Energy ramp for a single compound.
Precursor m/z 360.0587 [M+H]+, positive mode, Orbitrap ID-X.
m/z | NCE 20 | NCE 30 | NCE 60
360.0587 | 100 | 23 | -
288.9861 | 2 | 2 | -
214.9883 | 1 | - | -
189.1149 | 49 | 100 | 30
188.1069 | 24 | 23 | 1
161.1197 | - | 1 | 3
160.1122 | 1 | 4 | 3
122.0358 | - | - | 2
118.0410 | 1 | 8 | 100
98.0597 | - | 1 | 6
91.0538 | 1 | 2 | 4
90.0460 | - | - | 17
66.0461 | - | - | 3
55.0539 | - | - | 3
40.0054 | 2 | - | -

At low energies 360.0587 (C18H19BrNO2+) dominates the spectrum; 118.0410 (C8H6O+) does so at high energies.
Q: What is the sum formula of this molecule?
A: C18H18BrNO2
Q: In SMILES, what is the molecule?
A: O=C(c1ccc(COc2ccc(Br)cc2)cc1)N1CCCC1
Q: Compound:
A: 1-{4-[(4-bromophenoxy)methyl]benzoyl}pyrrolidine
